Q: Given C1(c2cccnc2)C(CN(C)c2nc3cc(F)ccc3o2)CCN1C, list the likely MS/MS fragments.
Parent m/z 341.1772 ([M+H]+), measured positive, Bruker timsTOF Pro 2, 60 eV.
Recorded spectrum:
abundant (over 30%): 95.029 96.081 [C6H10N+] 100.076 111.024 117.057 130.066 138.035 [C7H5FNO+] 140.004 169.043 179.062 [C9H8FN2O+]
less abundant (5 to 30%): 83.029 151.043
